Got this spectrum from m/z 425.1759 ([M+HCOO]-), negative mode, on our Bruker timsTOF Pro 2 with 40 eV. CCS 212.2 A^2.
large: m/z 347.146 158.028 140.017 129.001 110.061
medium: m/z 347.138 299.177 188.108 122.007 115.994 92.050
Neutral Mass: 380.1770
Formula: C19H28N2O4S
Smiles: CCC(CCc1ccccc1)NC(=O)N1CC2C(OC)CS(=O)(=O)C2C1
